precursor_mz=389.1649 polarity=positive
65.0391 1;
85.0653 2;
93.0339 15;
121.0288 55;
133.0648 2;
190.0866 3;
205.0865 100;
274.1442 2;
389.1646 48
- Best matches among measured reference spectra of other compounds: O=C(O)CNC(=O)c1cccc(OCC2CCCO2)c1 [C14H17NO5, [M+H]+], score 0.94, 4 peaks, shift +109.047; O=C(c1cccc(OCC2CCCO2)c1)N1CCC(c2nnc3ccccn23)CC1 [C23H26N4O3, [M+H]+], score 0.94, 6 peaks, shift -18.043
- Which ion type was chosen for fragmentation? [M+H]+
- Predicted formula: C19H24N4O3S
- Common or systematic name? 1-(3-methyl-1,2,4-thiadiazol-5-yl)-4-{3-[(oxolan-2-yl)methoxy]benzoyl}piperazine
- Top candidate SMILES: Cc1nsc(N2CCN(C(=O)c3cccc(OCC4CCCO4)c3)CC2)n1
- Instrument: Bruker timsTOF Pro 2
- Energy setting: stepped 20/40/60 eV
- Collision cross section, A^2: 181.0
